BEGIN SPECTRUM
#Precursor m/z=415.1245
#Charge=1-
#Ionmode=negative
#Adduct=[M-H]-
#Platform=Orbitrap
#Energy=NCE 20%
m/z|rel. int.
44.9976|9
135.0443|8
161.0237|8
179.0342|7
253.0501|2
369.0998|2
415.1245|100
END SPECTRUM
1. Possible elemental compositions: C18H24O11 (-0.2 ppm), C12H17FN10O6 (+0.3 ppm), C24H26Cl2O2 (+1.9 ppm); 95 CHNOPSFCl formulas within 5 ppm
2. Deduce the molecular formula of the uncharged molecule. C18H24O11
3. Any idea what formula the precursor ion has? C18H23O11-
4. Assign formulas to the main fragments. 161.0237 C9H5O3-, 135.0443 C8H7O2-, 44.9976 CHO2-
5. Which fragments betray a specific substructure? 179.0342 = caffeate
6. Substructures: ester; phenol; alcohol; glycoside; benzene ring
7. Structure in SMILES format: O=C(C=Cc1ccc(O)c(O)c1)OCC(O)COC1OC(CO)C(O)C(O)C1O
8. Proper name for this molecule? Regaloside C
9. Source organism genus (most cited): Lilium
